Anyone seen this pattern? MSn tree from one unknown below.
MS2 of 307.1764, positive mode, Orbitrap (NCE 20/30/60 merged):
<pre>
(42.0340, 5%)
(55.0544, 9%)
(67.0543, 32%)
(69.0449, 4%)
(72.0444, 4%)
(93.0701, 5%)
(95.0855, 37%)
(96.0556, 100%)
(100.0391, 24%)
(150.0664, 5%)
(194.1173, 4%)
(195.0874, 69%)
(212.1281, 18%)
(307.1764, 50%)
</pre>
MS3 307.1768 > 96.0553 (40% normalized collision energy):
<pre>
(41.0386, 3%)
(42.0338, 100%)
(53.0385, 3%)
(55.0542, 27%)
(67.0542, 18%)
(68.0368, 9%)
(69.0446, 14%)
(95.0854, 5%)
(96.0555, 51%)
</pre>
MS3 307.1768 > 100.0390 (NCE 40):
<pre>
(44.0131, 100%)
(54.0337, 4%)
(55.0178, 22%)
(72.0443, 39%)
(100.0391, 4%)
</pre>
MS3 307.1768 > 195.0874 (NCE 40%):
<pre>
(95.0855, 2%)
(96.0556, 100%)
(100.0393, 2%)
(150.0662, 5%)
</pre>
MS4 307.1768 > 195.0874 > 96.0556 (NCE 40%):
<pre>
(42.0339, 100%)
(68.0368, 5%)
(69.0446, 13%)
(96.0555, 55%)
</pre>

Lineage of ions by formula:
C15H23N4O3+ -(C11H17NO3)-> C4H6N3+
C15H23N4O3+ -(C11H17N3O)-> C4H6NO2+
C15H23N4O3+ -(C7H12O)-> C8H11N4O2+ -(C4H5NO2)-> C4H6N3+
How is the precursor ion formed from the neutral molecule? [M+H]+. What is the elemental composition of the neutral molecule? C15H22N4O3. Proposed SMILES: O=C(NC1CCC(CO)CC1)C1CC(=O)N(c2cn[nH]c2)C1.
